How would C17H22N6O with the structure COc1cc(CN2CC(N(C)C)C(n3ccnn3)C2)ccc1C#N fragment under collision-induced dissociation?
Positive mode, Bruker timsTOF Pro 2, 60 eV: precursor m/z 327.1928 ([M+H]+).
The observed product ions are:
strong (>30%): 146.0614 [C9H8NO+] 81.0455 [C4H5N2+] 89.0392 [C7H5+] 116.0504 [C8H6N+]
medium (5-30%): 91.0549 [C7H7+] 83.0611 [C4H7N2+] 77.0393 [C6H5+] 96.0690 [C5H8N2+] 118.0660 [C8H8N+] 103.0424 [C7H5N+] 105.0344 [C7H5O+] 97.0763 [C5H9N2+]
Ion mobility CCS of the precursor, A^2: 185.0
